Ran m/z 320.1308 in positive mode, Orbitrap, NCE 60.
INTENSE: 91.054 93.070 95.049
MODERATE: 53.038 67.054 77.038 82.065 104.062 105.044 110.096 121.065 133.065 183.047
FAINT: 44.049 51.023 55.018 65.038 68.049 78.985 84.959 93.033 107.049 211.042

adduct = [M+H]+
formula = C17H21NO3S
rdbe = 8
smiles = c1cc(S(C)(=O)=O)ccc1CCC(=O)N1C2C=CCC1CC2
